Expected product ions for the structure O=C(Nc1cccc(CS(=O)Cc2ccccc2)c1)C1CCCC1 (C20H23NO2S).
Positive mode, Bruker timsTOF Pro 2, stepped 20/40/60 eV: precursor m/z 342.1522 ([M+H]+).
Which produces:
[
69.070/7 [C5H9+]
79.054/5 [C6H7+]
91.055/27 [C7H7+]
105.070/6
106.066/25 [C7H8N+]
134.061/5 [C8H8NO+]
159.116/5
174.128/5 [C12H16N+]
196.113/11
202.123/100 [C13H16NO+]
292.170/14
342.152/10 [C20H24NO2S+]
]
